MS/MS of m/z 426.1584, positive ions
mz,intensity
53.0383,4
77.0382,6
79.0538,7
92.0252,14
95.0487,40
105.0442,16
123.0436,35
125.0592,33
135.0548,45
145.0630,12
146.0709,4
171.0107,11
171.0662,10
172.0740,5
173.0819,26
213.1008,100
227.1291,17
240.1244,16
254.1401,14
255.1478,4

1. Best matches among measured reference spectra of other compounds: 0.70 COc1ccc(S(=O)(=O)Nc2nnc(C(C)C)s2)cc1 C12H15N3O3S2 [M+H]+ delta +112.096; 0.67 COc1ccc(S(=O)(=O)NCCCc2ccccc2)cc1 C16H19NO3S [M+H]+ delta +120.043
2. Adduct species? [M+H]+
3. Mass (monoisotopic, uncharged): 425.1522
4. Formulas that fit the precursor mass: C16H24ClN9OS (-0.4 ppm), C14H26ClFN7O3P (+0.9 ppm), C21H23N5O3S (-2.4 ppm); 83 CHNOPSFCl formulas within 5 ppm
5. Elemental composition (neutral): C21H23N5O3S
6. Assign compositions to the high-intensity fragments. 240.1244 C13H14N5+, 227.1291 C13H15N4+, 95.0487 C6H7O+
7. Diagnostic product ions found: 77.0382 = phenyl
8. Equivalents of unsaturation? 13
9. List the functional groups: methoxy; sulfonamide; benzene ring
10. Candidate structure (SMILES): COc1ccc(S(=O)(=O)N(C)c2nc3ccccc3n3c(CC(C)C)nnc23)cc1
11. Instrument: Orbitrap ID-X
12. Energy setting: NCE 60%
